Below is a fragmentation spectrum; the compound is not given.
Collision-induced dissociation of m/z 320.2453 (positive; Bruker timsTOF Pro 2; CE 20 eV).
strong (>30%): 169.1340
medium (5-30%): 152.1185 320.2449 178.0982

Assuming [M+H]+, what neutral mass results? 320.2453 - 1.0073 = 319.2380 Da.
Filtering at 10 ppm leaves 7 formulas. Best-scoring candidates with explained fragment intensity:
C14H30FN5O2 -1.0 ppm, 80%
C17H29N5O +2.5 ppm, 100%
C15H34N3O2P -2.6 ppm, 72%
C17H37NS2 +4.0 ppm, 0%
C14H33N5OS -8.0 ppm, 72%
Looks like C17H29N5O is the answer: fragments fit, +2.5 ppm, RDBE 6.
My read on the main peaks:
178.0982 C9H12N3O+, loss of C8H18N2
169.1340 C9H17N2O+, loss of C8H13N3
152.1185 C8H14N3+, loss of C9H16N2O
Our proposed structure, CCN1CCCC(CNC(=O)NCc2cccc(N(C)C)n2)C1, matches the formula C17H29N5O.
